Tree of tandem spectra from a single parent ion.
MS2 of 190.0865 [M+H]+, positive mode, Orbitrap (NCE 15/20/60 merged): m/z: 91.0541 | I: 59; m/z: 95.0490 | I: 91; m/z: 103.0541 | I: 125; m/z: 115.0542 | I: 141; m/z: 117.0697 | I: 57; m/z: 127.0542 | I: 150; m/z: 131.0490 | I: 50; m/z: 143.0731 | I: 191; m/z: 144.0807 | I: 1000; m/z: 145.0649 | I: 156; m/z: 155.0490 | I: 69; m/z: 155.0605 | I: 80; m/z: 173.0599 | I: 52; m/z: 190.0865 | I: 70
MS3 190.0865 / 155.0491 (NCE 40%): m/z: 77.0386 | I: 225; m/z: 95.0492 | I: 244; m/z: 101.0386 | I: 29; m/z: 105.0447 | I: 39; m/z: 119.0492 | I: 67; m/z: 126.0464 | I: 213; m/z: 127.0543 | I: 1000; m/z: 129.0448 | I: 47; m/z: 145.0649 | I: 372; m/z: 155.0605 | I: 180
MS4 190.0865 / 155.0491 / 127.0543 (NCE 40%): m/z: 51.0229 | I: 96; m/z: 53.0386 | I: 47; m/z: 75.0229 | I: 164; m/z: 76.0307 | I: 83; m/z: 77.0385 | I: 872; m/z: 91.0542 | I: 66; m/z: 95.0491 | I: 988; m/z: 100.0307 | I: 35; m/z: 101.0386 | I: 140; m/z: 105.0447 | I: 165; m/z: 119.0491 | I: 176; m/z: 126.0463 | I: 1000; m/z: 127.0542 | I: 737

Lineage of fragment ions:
C11H12NO2+, minus H5NO gives C11H7O+, minus CO gives C10H7+
What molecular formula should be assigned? C11H11NO2. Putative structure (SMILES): C#Cc1ccc(CC(N)C(=O)O)cc1.
